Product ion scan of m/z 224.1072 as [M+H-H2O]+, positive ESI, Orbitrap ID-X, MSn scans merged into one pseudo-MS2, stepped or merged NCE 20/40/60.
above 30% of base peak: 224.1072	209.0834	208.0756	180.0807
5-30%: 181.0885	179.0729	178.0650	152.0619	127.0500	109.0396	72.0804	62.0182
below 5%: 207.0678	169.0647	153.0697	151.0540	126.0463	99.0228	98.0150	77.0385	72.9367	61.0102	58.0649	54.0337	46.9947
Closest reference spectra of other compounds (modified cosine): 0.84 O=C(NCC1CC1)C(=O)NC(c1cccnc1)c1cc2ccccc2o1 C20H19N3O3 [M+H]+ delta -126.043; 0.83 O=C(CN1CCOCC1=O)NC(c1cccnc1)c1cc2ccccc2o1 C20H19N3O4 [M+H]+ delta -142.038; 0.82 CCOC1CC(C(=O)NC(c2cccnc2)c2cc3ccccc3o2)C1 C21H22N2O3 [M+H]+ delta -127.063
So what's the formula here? C15H15NO2
Assign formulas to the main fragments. 209.0834 C14H11NO+, 208.0756 C14H10NO+, 181.0885 C13H11N+, 180.0807 C13H10N+, 179.0729 C13H9N+
What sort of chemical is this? Benzoic acids and derivatives
Common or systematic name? mefenamic acid
Can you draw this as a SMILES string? Cc1cccc(Nc2ccccc2C(=O)O)c1C
